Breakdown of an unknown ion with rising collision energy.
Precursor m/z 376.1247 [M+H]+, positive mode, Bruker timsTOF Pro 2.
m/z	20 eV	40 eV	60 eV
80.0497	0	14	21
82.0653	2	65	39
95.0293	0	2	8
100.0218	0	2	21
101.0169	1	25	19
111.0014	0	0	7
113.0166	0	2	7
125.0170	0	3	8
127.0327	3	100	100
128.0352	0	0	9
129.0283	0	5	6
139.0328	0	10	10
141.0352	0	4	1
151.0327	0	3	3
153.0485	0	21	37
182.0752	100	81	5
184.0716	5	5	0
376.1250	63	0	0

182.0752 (C8H12N3S+) rules the low-energy spectrum, and 127.0327 (C5H7N2S+) rules the high-energy one.
FRAGMENTS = 182.0752 C8H12N3S+, 153.0485 C7H9N2S+, 139.0328 C6H7N2S+, 127.0327 C5H7N2S+, 101.0169 C3H5N2S+, 82.0653 C5H8N+, 80.0497 C5H6N+
FORMULA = C17H18FN5O2S
SMILES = C1CN(Cc2nc(COc3ccc(F)cc3)no2)CCN1c1nccs1
